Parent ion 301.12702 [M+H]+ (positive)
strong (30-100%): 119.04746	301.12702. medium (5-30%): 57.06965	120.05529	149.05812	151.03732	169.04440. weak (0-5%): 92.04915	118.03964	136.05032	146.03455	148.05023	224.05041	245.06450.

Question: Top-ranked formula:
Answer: C13H15F3N4O
Question: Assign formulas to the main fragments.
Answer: 245.06450 C9H8F3N4O+; 148.05023 C7H6N3O+; 146.03455 C7H4N3O+; 120.05529 C6H6N3+; 119.04746 C6H5N3+; 92.04915 C6H6N+; 57.06965 C4H9+
Question: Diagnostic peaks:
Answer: 57.06965 = butyl cation
Question: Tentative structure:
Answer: CC(C)(C)C(NC(=O)c1ccnc2[nH]ncc12)C(F)(F)F
Question: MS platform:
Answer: Orbitrap ID-X
Question: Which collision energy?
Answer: NCE 15/20/60 merged
